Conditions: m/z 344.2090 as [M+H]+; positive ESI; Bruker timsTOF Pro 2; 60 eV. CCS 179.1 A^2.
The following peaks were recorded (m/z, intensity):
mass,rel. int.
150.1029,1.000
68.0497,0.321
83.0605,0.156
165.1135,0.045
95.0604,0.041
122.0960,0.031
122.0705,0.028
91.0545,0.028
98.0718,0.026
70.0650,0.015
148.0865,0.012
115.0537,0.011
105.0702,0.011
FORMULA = C18H25N5O2
GROUPS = urea; benzene ring
NAME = 3-{2-ethyl-5H,6H,7H,8H-[1,2,4]triazolo[1,5-a]pyridin-8-yl}-1-[2-(2-methylphenoxy)ethyl]urea
SMILES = CCc1nc2n(n1)CCCC2NC(=O)NCCOc1ccccc1C
